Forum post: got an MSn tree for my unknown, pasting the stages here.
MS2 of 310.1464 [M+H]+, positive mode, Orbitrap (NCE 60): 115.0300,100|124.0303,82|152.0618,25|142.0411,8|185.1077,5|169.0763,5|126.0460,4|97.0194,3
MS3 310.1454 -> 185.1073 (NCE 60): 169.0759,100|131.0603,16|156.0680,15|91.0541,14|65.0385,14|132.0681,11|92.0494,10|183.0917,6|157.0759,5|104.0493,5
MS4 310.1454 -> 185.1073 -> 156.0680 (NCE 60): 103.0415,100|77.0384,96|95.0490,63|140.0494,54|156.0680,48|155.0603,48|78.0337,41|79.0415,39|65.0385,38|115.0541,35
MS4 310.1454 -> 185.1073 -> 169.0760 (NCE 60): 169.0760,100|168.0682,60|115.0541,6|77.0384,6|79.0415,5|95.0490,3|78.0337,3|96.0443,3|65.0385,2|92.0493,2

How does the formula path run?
C17H17FN5+ -(C5H4FN3)-> C12H13N2+ -(C2H5)-> C10H8N2+
C17H17FN5+ -(C5H4FN3)-> C12H13N2+ -(CH4)-> C11H9N2+
Deduce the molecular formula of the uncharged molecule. C17H16FN5
What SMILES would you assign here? Fc1cnc(N2CC(n3c(C4CC4)nc4ccccc43)C2)nc1
